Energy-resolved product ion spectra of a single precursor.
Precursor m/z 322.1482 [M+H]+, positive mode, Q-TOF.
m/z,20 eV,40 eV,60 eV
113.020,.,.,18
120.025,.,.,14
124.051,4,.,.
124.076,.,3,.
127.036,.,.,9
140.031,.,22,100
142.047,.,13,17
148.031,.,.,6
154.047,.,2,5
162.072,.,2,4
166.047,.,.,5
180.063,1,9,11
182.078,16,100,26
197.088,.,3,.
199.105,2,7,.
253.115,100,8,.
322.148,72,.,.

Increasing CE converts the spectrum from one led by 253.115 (C13H15F2N2O+) to one led by 140.031 (C7H4F2N+).
Identify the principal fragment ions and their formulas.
253.115 C13H15F2N2O+, 182.078 C10H10F2N+, 180.063 C10H8F2N+, 142.047 C7H6F2N+, 140.031 C7H4F2N+, 120.025 C7H3FN+, 113.020 C6H3F2+
Formula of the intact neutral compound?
C15H17F2N5O
Top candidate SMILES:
N(C(=O)CCn1cncn1)C1CCN(c2ccc(F)cc2F)C1
Library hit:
N-[1-(2,4-difluorophenyl)pyrrolidin-3-yl]-3-(1H-1,2,4-triazol-1-yl)propanamide
